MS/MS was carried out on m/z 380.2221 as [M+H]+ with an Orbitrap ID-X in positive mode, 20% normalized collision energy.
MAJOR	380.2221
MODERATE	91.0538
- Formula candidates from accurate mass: C24H29NO3 (+0.2 ppm), C17H29N7OS (-1.6 ppm), C16H33N3O5S (+1.9 ppm); 20 CHNOPSFCl formulas within 5 ppm
- Identify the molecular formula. C24H29NO3
- Determine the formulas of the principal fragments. 91.0538 C7H7+
- RDBE: 11
- Structure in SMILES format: c12cc(OC)c(OC)cc1C(=O)C(CC1CCN(Cc3ccccc3)CC1)C2
- Substance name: donepezil
